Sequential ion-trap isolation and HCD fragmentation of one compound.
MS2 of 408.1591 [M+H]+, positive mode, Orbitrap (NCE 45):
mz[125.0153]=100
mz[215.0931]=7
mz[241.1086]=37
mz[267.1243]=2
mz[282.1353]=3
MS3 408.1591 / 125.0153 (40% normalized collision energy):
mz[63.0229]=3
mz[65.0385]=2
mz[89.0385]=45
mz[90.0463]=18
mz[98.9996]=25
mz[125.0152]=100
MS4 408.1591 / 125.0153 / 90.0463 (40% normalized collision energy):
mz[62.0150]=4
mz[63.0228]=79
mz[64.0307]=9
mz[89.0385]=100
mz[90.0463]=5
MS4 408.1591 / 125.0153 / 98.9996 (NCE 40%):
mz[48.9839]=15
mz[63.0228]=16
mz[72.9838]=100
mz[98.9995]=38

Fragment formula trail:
C22H23ClN5O+, minus C15H17N5O gives C7H6Cl+, minus Cl gives C7H6+
C22H23ClN5O+, minus C15H17N5O gives C7H6Cl+, minus C2H2 gives C5H4Cl+
Formula	C22H22ClN5O
Smiles	Cc1cc(C)c2c(n1)oc1c(N3CCN(Cc4ccc(Cl)cc4)CC3)ncnc12
